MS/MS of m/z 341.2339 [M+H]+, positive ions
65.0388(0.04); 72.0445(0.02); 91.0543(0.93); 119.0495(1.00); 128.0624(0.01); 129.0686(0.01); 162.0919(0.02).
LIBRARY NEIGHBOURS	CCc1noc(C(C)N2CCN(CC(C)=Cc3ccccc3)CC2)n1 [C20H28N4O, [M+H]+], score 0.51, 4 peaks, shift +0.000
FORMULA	C20H28N4O
SMILES	Cc1cc(C)n(CC2CCCN2Cc2cccc(C(=O)N(C)C)c2)n1
INSTRUMENT	Bruker timsTOF Pro 2
COLLISION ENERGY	60 eV
CCS	182.2
